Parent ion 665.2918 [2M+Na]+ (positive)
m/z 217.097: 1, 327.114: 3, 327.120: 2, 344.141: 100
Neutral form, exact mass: 321.1511
Proposed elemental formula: C16H23N3O2S
Instrument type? Bruker timsTOF Pro 2
Energy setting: 20 eV
Collision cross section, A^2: 272.6
